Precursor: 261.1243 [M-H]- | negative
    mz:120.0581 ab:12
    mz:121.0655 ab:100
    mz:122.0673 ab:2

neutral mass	262.1317
formula	C14H18N2O3
precursor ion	C14H17N2O3-
smiles	Cc1cccc(C)c1OCC(=O)NC1CNC(=O)C1
instrument	Bruker timsTOF Pro 2
collision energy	60 eV
ccs	162.2
